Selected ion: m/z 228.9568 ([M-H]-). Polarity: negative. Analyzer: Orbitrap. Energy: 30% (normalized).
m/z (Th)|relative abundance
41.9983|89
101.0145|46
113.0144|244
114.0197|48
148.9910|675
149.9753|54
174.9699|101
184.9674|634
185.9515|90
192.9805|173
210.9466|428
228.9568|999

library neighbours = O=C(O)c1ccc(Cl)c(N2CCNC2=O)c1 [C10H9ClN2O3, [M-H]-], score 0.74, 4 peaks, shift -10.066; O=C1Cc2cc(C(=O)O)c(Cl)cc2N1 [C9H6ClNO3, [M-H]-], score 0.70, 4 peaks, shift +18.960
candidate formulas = C6H2N2O6S (+3.1 ppm), C8H4Cl2N2O2 (-3.9 ppm), C5H7ClO6S (-4.8 ppm), C5H4ClFO7 (+4.9 ppm); 8 CHNOPSFCl formulas within 5 ppm
formula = C8H4Cl2N2O2
smiles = O=Nc1c(O)[nH]c2c(Cl)c(Cl)ccc12
